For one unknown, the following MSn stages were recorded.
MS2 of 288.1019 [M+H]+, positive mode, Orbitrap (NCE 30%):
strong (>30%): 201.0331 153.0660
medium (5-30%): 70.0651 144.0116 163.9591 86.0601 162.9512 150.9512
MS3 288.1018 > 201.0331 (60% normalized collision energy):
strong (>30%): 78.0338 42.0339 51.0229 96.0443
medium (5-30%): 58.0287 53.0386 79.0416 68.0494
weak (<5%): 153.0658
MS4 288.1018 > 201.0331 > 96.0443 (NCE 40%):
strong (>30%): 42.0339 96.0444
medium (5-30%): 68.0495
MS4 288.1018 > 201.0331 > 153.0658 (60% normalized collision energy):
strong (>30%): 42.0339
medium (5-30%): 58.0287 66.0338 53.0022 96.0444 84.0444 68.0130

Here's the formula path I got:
C11H18N3O4S+ -(C4H9NO)-> C7H9N2O3S+ -(OS)-> C7H9N2O2+
1. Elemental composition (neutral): C11H17N3O4S
2. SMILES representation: CNC(=O)c1cc(S(=O)(=O)N2CC(CO)C2)cn1C
